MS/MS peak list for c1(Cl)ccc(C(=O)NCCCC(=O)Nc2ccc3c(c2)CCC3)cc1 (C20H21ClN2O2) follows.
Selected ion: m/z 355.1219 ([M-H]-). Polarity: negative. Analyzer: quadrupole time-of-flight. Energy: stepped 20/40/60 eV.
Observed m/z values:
355.122 <1000> (C20H20ClN2O2-)
222.033 <962> (C11H9ClNO2-)
132.082 <809> (C9H10N-)
154.006 <195> (C7H5ClNO-)
194.037 <190> (C10H9ClNO-)
130.066 <163> (C9H8N-)
111.001 <127> (C6H4Cl-)
167.026 <34> (C9H8ClO-)
270.069 <30>
178.043 <29> (C10H9ClN-)
129.058 <24> (C9H7N-)
